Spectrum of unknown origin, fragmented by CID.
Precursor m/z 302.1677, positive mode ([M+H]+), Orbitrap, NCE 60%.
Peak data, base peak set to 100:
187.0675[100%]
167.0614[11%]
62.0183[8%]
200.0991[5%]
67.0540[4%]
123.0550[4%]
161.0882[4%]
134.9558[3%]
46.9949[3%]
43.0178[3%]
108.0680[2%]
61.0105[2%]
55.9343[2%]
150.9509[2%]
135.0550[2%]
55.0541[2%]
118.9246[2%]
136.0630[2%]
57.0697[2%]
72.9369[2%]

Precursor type [M+H]+; M(neutral) = 302.1677 - 1.0073 = 301.1604 Da.
Only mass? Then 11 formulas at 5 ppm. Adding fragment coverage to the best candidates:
C14H21F2N3O2 +0.8 ppm, 85%
C15H25FNO2P -0.9 ppm, 18%
C16H25ClFNO -1.5 ppm, 74%
C9H22ClF2N7 +3.6 ppm, 72%
C17H20FN3O +4.6 ppm, 83%
Anyone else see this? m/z 161.0882 fits C7H11F2N2+ from C14H21F2N3O2 but nothing from C17H20FN3O.
Top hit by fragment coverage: C14H21F2N3O2 [+0.8 ppm, RDBE 5]
Taking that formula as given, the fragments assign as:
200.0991 C9H12F2N3+, loss of C5H10O2
187.0675 C8H9F2N2O+, loss of C6H13NO
167.0614 C8H8FN2O+, loss of C6H14FNO
161.0882 C7H11F2N2+, loss of C7H11NO2
123.0550 C6H7N2O+, loss of C8H15F2NO
67.0540 C5H7+, loss of C9H15F2N3O2
Fragment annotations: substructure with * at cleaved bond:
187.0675 *C(=O)c1c(C)nn(CC(F)F)c1C
161.0882 *c1c(C)nn(CC(F)F)c1C
123.0550 *C(=O)c1c(C)nn(*)c1C
Structure: Cc1nn(CC(F)F)c(C)c1C(=O)N(C)C1CCCOC1 (C14H21F2N3O2).
